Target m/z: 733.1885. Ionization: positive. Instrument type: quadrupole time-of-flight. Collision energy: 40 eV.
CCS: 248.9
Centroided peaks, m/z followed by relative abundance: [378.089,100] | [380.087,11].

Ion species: [2M+Na]+
Give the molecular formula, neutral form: C18H17N3O3S
